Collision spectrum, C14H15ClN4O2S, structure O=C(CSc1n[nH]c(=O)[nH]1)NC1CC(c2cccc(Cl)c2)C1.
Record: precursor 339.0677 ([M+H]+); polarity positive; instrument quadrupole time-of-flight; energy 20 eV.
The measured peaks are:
158.002,100.0 "C4H4N3O2S+"
165.047,95.9 "C10H10Cl+"
339.067,65.7 "C14H16ClN4O2S+"
182.074,27.4 "C10H13ClN+"
130.007,15.1 "C3H4N3OS+"
175.029,11.6
CCS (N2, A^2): 190.7
